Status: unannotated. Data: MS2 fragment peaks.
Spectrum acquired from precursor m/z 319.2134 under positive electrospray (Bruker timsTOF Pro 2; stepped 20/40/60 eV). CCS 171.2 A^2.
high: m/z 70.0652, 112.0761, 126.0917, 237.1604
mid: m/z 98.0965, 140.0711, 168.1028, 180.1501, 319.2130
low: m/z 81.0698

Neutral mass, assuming [M+H]+: 319.2134 - 1.0073 = 318.2061 Da.
Formula: C17H26N4O2, +1.7 ppm, RDBE 7 (one of 13 candidates at 10 ppm).
Main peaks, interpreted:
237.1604 C13H21N2O2+, loss of C4H6N2
140.0711 C7H10NO2+, loss of C10H17N3
126.0917 C7H12NO+, loss of C10H15N3O
112.0761 C6H10NO+, loss of C11H17N3O
70.0652 C4H8N+, loss of C13H19N3O2; pyrrolinium (proline/pyrrolidine immonium)
Each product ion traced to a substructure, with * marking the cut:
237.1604 *CC1CCCCN1C(=O)C1CCCN1C(C)=O
140.0711 *C(=O)C1CCCN1C(C)=O
126.0917 *CC1CCCCN1C(*)=O
112.0761 *C1CCCN1C(C)=O
Final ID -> CC(=O)N1CCCC1C(=O)N1CCCCC1Cn1cc(C)cn1 | C17H26N4O2
